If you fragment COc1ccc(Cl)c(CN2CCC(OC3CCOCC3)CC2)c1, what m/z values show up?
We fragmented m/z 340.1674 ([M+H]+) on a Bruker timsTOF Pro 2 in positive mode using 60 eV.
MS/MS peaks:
- FAINT: 77.039 [C6H5+]
- MODERATE: 89.039 [C7H5+]; 91.055 [C7H7+]; 99.000 [C5H4Cl+]; 105.034 [C7H5O+]; 112.008 [C6H5Cl+]; 140.003 [C7H5ClO+]
- INTENSE: 125.016 [C7H6Cl+]; 155.026 [C8H8ClO+]
Ion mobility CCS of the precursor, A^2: 185.8
